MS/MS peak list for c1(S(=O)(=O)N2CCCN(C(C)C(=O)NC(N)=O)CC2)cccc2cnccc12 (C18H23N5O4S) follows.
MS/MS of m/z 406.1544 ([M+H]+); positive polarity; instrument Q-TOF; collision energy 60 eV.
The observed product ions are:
82.0665  31; 96.0817  27; 111.0927  38; 125.1083  100; 127.1237  45; 128.0502  62; 318.1282  26
CCS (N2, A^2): 192.9
